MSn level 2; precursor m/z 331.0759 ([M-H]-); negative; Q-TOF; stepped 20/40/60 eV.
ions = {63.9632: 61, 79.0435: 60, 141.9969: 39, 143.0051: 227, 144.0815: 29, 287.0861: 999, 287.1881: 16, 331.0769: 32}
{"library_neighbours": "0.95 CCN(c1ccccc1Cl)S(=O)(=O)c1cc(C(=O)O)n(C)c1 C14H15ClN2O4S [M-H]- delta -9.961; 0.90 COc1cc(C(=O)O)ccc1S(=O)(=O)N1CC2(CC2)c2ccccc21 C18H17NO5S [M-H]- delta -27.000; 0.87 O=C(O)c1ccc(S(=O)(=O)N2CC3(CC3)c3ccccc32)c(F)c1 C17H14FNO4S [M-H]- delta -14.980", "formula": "C16H16N2O4S", "neutral_losses": "CO2 (carbon dioxide) to 287.0861", "smiles": "c1c(S(=O)(=O)N2CC3(CC3)c3ccccc32)cc(C(=O)O)n1C"}
